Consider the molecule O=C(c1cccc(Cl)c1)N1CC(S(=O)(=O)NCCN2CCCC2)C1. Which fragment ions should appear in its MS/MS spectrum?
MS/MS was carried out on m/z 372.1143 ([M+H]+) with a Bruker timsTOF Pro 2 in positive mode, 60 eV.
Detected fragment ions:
mz 138.9949 abund 100
mz 110.9998 abund 84
mz 84.0810 abund 28
mz 98.0968 abund 24
mz 75.0229 abund 7
mz 134.0273 abund 3
mz 205.1011 abund 3
mz 74.0155 abund 2
mz 72.0805 abund 2
CCS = 181.7
